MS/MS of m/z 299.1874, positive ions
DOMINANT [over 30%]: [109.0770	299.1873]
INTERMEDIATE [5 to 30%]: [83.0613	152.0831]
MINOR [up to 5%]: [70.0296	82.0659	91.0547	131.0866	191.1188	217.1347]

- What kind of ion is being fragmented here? [M+H]+
- Neutral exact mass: 298.1794
- Which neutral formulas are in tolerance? C17H22N4O (+2.6 ppm), C9H26N6O3S (+4.7 ppm), C11H24F2N4O3 (-5.1 ppm), C16H26O5 (+7.0 ppm); 17 CHNOPSFCl formulas within 10 ppm
- Anyone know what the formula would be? C17H22N4O
- What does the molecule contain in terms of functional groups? urea; benzene ring; pyrazole
- SMILES: CC(NC(=O)NC1CC(c2ccccc2)C1)c1cnn(C)c1
- Instrument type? Bruker timsTOF Pro 2
- CE: 20/40/60 eV combined
- Collision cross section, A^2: 186.8
